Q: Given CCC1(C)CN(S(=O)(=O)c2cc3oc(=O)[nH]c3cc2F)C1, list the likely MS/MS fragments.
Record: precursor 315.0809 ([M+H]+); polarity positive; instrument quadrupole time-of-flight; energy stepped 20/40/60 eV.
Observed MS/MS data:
	[76.019,8]
	[81.014,3]
	[83.086,4]
	[96.025,20]
	[97.009,10]
	[98.005,15]
	[98.097,3]
	[100.113,11]
	[109.009,5]
	[124.020,60]
	[152.015,72]
	[168.010,62]
	[215.977,100]
	[217.975,8]
	[245.003,33]
	[315.081,51]
Ion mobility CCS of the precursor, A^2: 168.4
